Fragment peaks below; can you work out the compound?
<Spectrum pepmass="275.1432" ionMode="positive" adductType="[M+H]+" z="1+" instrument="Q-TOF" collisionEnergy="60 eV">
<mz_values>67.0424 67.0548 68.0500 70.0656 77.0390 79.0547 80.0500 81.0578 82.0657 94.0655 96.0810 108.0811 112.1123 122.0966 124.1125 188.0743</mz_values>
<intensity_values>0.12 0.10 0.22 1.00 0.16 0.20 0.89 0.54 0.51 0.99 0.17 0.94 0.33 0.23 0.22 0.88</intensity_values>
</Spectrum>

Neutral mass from [M+H]+: 275.1432 - 1.0073 = 274.1359 Da.
Got 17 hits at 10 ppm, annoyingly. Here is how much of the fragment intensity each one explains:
C10H16F2N6O +2.0 ppm, 100%
C12H22N2O3S +3.0 ppm, 100%
C13H15FN6 +6.2 ppm, 100%
Fragment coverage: C12H22N2O3S equals C13H15FN6. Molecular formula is C12H22N2O3S (+3.0 ppm, RDBE 3).
The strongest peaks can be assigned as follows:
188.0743 C8H14NO2S+, loss of C4H9NO
122.0966 C8H12N+, loss of C4H11NO3S
112.1123 C7H14N+, loss of C5H9NO3S
108.0811 C7H10N+, loss of C5H13NO3S
94.0655 C6H8N+, loss of C6H15NO3S
82.0657 C5H8N+, loss of C7H15NO3S
81.0578 C5H7N+, loss of C7H16NO3S
80.0500 C5H6N+, loss of C7H17NO3S
70.0656 C4H8N+, loss of C8H15NO3S
Putative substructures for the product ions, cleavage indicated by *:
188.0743 *CCCC(*)N1CCS(=O)(=O)CC1
82.0657 *CCN(*)C(C)C
70.0656 *CN(*)C(C)C
Record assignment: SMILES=CC(C)N1CCCC(N2CCS(=O)(=O)CC2)C1=O; formula=C12H22N2O3S
